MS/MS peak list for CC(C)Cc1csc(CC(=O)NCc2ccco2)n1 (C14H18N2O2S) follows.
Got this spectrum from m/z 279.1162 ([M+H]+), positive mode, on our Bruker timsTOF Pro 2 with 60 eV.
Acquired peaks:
70.9951,0.03
81.0336,1.00 C5H5O+
99.0136,0.09 C4H5NS+
112.0217,0.07 C5H6NS+
139.0093,0.03 C6H5NOS+
CCS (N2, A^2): 168.8
